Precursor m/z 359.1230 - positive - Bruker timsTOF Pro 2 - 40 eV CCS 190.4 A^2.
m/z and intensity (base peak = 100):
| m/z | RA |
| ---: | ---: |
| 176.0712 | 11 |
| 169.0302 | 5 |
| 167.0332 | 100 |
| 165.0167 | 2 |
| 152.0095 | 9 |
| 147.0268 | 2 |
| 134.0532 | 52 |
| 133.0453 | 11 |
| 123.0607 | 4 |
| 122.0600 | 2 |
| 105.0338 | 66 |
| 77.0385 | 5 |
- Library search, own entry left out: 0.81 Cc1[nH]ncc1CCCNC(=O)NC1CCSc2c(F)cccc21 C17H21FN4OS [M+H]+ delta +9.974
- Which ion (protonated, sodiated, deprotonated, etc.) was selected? [M+H]+
- Candidate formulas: C12H19N6O5P (+0.8 ppm), C19H19FN2O2S (+1.7 ppm), C8H19ClF4N6O3 (+3.9 ppm), C15H15FN8S (+9.2 ppm); 102 CHNOPSFCl formulas within 10 ppm
- Which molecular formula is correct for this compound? C19H19FN2O2S
- For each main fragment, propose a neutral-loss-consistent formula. 176.0712 C10H10NO2+, 167.0332 C9H8FS+, 152.0095 C8H5FS+, 134.0532 C9H7F+, 133.0453 C9H6F+, 123.0607 C8H8F+, 105.0338 C7H5O+, 77.0385 C6H5+
- From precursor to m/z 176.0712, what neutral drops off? C9H10FNS
- Structure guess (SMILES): O=C(CCNC(=O)c1ccccc1)NC1CCSc2c(F)cccc21
